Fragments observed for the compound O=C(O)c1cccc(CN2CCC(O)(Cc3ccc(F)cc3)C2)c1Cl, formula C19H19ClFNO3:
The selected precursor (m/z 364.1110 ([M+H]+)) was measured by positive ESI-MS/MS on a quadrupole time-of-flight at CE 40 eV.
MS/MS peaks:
**dominant (> 30 %)** 169.006
**intermediate (5–30 %)** 133.029, 237.056, 109.046 [C7H6F+], 236.048
**minor (≤ 5 %)** 105.034, 346.102 [C19H18ClFNO2+], 194.098 [C11H13FNO+]
CCS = 183.0
